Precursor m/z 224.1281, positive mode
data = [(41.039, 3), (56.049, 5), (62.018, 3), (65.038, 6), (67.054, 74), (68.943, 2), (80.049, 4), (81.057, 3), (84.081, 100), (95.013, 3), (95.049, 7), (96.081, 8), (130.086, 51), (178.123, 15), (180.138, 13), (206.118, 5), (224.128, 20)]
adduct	[M+H]+
formula	C12H17NO3
neutral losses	CO2 (carbon dioxide) to 180.138, CH2O2 (formic acid (or H2O + CO)) to 178.123
smiles	O=C(NC1(C(=O)O)CCCC1)C1CC=CC1
instrument	Orbitrap ID-X, MSn scans merged into one pseudo-MS2
collision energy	NCE 15/20/30/40/60 merged
